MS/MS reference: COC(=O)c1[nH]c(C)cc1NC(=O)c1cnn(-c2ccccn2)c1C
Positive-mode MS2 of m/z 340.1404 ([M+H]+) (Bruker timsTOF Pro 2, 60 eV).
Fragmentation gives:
+++ above 30% of base peak: 186.0668 [C10H8N3O+], 145.0400 [C8H5N2O+], 78.0344 [C5H4N+] | ++ 5-30%: 158.0717 [C9H8N3+], 131.0611 | + below 5%: 130.0660, 117.0453 [C7H5N2+], 105.0451 [C6H5N2+]
